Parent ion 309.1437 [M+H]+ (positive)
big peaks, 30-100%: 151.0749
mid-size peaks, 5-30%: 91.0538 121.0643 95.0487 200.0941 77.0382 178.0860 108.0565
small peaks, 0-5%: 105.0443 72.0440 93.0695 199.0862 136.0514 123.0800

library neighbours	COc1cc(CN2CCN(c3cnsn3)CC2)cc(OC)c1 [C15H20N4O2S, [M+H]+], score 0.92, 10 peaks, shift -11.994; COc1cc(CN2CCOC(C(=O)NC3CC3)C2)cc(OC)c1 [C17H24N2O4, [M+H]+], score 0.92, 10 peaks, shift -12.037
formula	C15H20N2O5
diagnostic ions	91.0538 = benzyl/tropylium, 77.0382 = phenyl
groups	carboxylic acid, lactam, methoxy, tertiary amine, benzene ring, piperazine
smiles	COc1cc(CN2CCNC(=O)C2CC(=O)O)cc(OC)c1
instrument	Orbitrap ID-X
collision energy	NCE 60
